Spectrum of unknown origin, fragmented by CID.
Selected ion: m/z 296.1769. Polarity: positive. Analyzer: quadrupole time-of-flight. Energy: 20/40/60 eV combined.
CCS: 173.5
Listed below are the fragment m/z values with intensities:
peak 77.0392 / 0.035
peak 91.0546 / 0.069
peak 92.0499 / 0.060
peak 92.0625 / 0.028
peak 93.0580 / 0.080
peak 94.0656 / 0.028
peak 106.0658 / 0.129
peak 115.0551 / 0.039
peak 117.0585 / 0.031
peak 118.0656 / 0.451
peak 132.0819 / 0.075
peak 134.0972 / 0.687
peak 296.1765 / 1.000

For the [M+H-H2O]+ case the neutral comes to 296.1769 + 17.0033 = 313.1802 Da.
Mass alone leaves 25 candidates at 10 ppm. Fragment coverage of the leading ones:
C15H24FN3O3 +0.1 ppm, 100%
C16H28NO3P -1.6 ppm, 100%
C18H23N3O2 +3.7 ppm, 100%
C15H27N3O2S -7.1 ppm, 100%
C11H20FN9O +8.6 ppm, 100%
Candidate C18H23N3O2 preferred (+3.7 ppm, RDBE 9); candidates such as C15H24FN3O3 achieve the same coverage only with more heteroatom kinds.
Breaking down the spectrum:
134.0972 C9H12N+, loss of C9H10N2O
132.0819 C9H10N+, loss of C9H12N2O
118.0656 C8H8N+, loss of C10H14N2O
115.0551 C9H7+, loss of C9H15N3O
106.0658 C7H8N+, loss of C11H14N2O
93.0580 C6H7N+, loss of C12H15N2O
92.0499 C6H6N+, loss of C12H16N2O
91.0546 C7H7+, loss of C11H15N3O
77.0392 C6H5+, loss of C12H17N3O; phenyl
Bond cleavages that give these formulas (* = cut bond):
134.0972 *C(C)CNc1ccccc1
132.0819 *C(C)CNc1ccccc1
118.0656 *C(*)CNc1ccccc1
106.0658 *CNc1ccccc1
Assigned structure CCOc1cccc(CC(=O)NC(C)CNc2ccccc2)n1; molecular formula C18H23N3O2.
